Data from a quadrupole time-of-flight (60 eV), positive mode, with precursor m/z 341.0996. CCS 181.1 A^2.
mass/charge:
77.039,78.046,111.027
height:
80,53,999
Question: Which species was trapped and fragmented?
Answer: [M+H]+
Question: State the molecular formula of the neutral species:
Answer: C15H20N2O3S2
Question: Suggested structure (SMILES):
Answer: COc1cc(NCc2ccc(C)s2)ccc1S(=O)(=O)N(C)C
